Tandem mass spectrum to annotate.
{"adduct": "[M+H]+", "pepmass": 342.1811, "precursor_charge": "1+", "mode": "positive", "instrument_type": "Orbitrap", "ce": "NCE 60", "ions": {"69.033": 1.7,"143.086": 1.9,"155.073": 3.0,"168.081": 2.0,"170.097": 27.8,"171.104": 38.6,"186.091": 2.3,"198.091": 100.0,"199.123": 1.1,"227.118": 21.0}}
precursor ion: C19H24N3O3+
formula: C19H23N3O3
groups: amide, benzene ring, pyridine, morpholine
smiles: CCc1nc2ccccc2c(C(=O)NCC(=O)N2CCOCC2)c1C
